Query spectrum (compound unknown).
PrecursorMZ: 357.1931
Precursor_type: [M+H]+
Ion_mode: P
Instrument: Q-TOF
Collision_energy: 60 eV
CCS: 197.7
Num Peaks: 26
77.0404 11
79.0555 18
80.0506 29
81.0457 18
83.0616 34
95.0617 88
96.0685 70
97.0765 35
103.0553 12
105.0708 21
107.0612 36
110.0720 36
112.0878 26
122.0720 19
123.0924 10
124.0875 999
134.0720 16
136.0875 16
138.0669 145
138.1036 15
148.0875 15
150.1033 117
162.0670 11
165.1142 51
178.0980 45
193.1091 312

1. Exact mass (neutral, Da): 356.1848
2. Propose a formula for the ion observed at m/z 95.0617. C5H7N2+
3. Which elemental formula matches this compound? C19H24N4O3
4. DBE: 10
5. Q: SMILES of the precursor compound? c1cc(CC)ccc1OCC(=O)NC1CCN(c2cc(C)nn2C)C1=O
